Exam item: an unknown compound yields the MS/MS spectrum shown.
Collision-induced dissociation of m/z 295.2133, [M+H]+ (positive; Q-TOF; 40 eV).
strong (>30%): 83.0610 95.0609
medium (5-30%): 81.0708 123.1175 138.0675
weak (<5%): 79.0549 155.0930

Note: [M+H]+ assumed; M = 295.2133 - 1.0073 = 294.2060 Da.
Searched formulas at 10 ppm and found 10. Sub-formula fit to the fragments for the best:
C8H26N10S -0.8 ppm, 60%
C15H26N4O2 +1.5 ppm, 100%
C12H27FN4O3 -2.4 ppm, 5%
C8H23FN10O +6.8 ppm, 59%
C13H25F3N4 +9.8 ppm, 65%
Assigning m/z 138.0675 as C6H8N3O+ works for C15H26N4O2; the same peak has no subformula in C13H25F3N4.
best_formula=C15H26N4O2 ppm_error=+1.5 rdbe=5
Here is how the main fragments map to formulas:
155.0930 C6H11N4O+, loss of C9H16O
138.0675 C6H8N3O+, loss of C9H19NO
123.1175 C9H15+, loss of C6H12N4O2
95.0609 C5H7N2+, loss of C10H20N2O2
83.0610 C4H7N2+, loss of C11H20N2O2
81.0708 C6H9+, loss of C9H18N4O2
79.0549 C6H7+, loss of C9H20N4O2
Correct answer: c1c(CNC(=O)NC(C)(CO)C2CCCCC2)cnn1C with formula C15H26N4O2
